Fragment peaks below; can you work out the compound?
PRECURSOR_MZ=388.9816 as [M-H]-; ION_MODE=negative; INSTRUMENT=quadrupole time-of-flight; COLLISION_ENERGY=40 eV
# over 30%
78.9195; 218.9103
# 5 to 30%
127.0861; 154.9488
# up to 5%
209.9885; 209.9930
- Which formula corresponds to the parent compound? C13H15BrN2O5S
- State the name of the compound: 3-bromo-5-{[(cyclopropylcarbamoyl)methyl](methyl)sulfamoyl}benzoic acid
- Deduced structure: CN(CC(=O)NC1CC1)S(=O)(=O)c1cc(Br)cc(C(=O)O)c1
